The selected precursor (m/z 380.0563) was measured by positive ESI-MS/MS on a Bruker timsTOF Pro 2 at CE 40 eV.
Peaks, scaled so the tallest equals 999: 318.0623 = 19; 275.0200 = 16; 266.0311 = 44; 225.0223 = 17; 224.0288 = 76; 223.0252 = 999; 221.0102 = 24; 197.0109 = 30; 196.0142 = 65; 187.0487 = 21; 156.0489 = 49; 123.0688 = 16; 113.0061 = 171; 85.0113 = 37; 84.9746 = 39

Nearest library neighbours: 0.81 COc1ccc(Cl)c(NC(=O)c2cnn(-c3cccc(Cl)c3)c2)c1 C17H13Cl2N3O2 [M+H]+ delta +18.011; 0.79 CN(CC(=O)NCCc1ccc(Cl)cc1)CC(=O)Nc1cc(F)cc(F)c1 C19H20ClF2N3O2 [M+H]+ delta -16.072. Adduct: [M+H]+. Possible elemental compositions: C13H13ClF3N5OS (+2.3 ppm), C14H19FNO4PS2 (+3.5 ppm), C17H15Cl2F4N (-7.2 ppm), C12H21Cl2FNO5P (-7.4 ppm); 161 CHNOPSFCl formulas within 10 ppm. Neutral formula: C13H13ClF3N5OS. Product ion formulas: 223.0252 C8H7ClF3N2+. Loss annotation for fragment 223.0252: C5H7N3OS. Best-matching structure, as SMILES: C(CNc1ncc(C(F)(F)F)cc1Cl)NC(=O)c1snnc1CC.
